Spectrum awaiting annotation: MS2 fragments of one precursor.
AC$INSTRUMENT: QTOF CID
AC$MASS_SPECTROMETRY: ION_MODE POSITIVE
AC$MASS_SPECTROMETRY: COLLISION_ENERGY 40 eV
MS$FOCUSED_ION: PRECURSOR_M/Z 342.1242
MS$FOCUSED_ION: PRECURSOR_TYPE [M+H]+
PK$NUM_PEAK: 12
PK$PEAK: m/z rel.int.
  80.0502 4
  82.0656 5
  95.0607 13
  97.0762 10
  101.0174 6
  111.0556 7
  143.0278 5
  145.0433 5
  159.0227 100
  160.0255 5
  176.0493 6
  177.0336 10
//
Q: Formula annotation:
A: C13H19N5O4S
Q: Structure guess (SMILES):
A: Cc1noc(C2CCC(CNS(=O)(=O)c3cn(C)c(C)n3)O2)n1
Q: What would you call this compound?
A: 1,2-dimethyl-N-{[(2R,5S)-5-(3-methyl-1,2,4-oxadiazol-5-yl)oxolan-2-yl]methyl}-1H-imidazole-4-sulfonamide
